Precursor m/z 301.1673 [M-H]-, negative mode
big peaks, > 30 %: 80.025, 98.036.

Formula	C16H22N4O2
Precursor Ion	C16H21N4O2-
Fragments	98.036 C3H4N3O-; 80.025 C3H2N3-
Smiles	CC(C)(C)C(Cc1ccccc1)NC(=O)Cn1cn[nH]c1=O
Name	N-(3,3-dimethyl-1-phenylbutan-2-yl)-2-(5-oxo-4,5-dihydro-1H-1,2,4-triazol-4-yl)acetamide
Instrument	Bruker timsTOF Pro 2
Collision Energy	60 eV
Ccs	171.1
